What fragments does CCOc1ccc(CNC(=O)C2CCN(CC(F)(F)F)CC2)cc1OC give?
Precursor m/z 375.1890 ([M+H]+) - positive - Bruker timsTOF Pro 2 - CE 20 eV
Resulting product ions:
165.0916 : 100
375.1898 : 22 "C18H26F3N2O3+"
137.0603 : 11
194.0792 : 9 "C8H11F3NO+"
CCS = 190.9
